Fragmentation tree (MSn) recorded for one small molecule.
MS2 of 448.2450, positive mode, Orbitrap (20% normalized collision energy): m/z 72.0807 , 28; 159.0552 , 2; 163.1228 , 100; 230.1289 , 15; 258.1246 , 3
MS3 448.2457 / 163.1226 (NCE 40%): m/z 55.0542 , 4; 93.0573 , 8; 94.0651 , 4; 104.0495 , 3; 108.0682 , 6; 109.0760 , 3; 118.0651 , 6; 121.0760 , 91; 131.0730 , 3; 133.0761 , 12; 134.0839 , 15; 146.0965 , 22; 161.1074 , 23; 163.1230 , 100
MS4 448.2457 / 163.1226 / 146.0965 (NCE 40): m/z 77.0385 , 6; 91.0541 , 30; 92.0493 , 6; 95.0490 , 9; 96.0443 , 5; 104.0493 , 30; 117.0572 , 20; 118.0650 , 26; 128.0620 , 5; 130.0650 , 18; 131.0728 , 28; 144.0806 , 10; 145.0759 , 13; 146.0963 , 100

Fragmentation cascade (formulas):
C24H30N7O2+, minus C14H15N5O2 gives C10H15N2+, minus H3N gives C10H12N+
Which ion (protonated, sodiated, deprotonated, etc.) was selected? [M+H]+. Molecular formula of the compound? C24H29N7O2. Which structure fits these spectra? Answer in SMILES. CCCC(NC(=O)Cc1ccc(-n2cnnn2)cc1)C(=O)Nc1cccc(N2CCCC2)c1.
